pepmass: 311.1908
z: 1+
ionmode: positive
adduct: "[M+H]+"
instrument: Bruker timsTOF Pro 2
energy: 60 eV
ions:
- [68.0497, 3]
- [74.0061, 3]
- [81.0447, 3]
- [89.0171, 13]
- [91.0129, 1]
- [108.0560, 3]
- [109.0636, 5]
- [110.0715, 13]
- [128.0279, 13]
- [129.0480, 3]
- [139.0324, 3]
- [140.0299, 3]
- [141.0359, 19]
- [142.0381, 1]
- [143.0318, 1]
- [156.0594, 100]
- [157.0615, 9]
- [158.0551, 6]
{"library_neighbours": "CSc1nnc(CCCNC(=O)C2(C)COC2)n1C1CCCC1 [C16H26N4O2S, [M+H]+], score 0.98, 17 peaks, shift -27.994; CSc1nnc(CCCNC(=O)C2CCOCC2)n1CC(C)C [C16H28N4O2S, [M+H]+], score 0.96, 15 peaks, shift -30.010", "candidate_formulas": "C15H26N4OS (+2.6 ppm), C17H27ClN2O (+7.5 ppm), C16H27N2O2P (+8.1 ppm), C12H30N4OS2 (-8.3 ppm); 21 CHNOPSFCl formulas within 10 ppm", "formula": "C15H26N4OS", "precursor_ion": "C15H27N4OS+", "fragments": "156.0594 C6H10N3S+, 128.0279 C4H6N3S+, 109.0636 C7H9O+, 68.0497 C4H6N+", "smiles": "CSc1nnc(CCCNC(=O)C2CCC2)n1CC(C)C", "name": "N-{3-[4-(2-methylpropyl)-5-(methylsulfanyl)-4H-1,2,4-triazol-3-yl]propyl}cyclobutanecarboxamide"}
